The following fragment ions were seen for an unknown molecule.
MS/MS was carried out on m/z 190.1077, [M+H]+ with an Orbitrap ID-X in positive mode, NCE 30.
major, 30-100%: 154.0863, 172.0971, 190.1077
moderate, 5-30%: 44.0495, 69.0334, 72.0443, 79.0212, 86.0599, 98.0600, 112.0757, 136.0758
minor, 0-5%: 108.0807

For [M+H]+ the neutral molecule weighs 190.1077 - 1.0073 = 189.1004.
A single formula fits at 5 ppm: C8H15NO4 (+1.7 ppm; RDBE 2).
Formulas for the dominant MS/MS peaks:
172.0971 C8H14NO3+, loss of water (H2O)
154.0863 C8H12NO2+, loss of two waters (H4O2)
136.0758 C8H10NO+, loss of H6O3
112.0757 C6H10NO+, loss of C2H6O3
98.0600 C5H8NO+, loss of C3H8O3
86.0599 C4H8NO+, loss of C4H8O3
72.0443 C3H6NO+, loss of C5H10O3
69.0334 C4H5O+, loss of C4H11NO3
44.0495 C2H6N+, loss of C6H10O4
Assign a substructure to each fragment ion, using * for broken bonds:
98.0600 *CN1CCC(O)C1*
86.0599 *C1C(O)CCN1*
Natural-product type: Alkaloids / Lysine alkaloids
Best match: castanospermine (C8H15NO4), SMILES OC1CN2CCC(O)C2C(O)C1O
